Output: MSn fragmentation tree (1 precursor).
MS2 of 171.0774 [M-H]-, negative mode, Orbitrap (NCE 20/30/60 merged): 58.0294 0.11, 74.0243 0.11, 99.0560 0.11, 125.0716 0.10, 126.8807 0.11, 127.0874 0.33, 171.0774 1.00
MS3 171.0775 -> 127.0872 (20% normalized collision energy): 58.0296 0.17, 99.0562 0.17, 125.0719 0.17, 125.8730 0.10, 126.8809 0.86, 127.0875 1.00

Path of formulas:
C7H11N2O3- -(CO2)-> C6H11N2O-
1. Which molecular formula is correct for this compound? C7H12N2O3
2. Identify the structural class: Carboxylic acids and derivatives / Amino acids, peptides, and analogues
3. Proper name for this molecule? H-pro-gly-oh
4. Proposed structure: O=C(O)CNC(=O)C1CCCN1
5. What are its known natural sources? Homo sapiens
